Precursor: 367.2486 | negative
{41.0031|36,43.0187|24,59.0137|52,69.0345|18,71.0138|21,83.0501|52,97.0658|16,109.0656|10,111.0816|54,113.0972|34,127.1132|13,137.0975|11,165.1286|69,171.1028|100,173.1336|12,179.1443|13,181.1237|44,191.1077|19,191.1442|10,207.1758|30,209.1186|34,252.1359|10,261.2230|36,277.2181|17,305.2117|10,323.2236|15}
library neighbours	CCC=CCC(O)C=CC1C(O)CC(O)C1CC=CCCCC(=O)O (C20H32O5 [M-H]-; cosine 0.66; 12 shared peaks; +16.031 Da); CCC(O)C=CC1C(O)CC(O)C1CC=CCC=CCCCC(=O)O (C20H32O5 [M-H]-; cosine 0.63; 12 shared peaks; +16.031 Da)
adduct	[M-H]-
formula	C21H36O5
class	Fatty Acyls / Eicosanoids
name	Carboprost
smiles	CCCCCC(C)(O)C=CC1C(O)CC(O)C1CC=CCCCC(=O)O
instrument	Orbitrap ID-X
collision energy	45% (normalized)
